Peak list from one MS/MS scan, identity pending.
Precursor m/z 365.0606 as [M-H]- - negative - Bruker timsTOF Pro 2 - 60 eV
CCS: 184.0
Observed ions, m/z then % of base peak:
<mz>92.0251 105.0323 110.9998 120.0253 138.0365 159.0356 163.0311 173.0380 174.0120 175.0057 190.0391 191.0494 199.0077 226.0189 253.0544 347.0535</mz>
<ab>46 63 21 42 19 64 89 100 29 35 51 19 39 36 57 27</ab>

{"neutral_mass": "366.0684", "precursor_ion": "C19H11ClFN4O-", "fragments": "347.0535 C19H9ClFN4-, 190.0391 C12H4N3-", "neutral_losses": "H2O (water) to 347.0535", "formula": "C19H12ClFN4O", "rdbe": "15", "groups": "amide; benzene ring; imidazole; pyrimidine; aryl fluoride; aryl chloride", "smiles": "O=C(Nc1c(-c2ccc(F)cc2)nc2ncccn12)c1ccc(Cl)cc1"}
